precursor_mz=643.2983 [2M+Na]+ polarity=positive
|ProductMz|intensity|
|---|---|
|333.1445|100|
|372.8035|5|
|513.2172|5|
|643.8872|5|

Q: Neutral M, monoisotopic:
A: 310.1542
Q: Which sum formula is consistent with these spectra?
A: C16H18N6O
Q: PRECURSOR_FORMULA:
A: C32H36N12NaO2+
Q: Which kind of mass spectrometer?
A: Bruker timsTOF Pro 2
Q: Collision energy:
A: 60 eV
Q: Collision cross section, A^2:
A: 254.1
